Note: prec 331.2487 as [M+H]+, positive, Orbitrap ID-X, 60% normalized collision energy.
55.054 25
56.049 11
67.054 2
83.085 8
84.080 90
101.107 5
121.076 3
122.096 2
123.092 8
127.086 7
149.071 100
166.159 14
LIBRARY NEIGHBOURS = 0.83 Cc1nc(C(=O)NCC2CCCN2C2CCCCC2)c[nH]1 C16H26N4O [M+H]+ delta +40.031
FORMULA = C19H30N4O
FRAGMENTS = 149.071 C8H9N2O+, 84.080 C5H10N+, 55.054 C4H7+
SMILES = Cc1ccc(NC(=O)NCC2CCCN2C2CCCCC2)c(C)n1
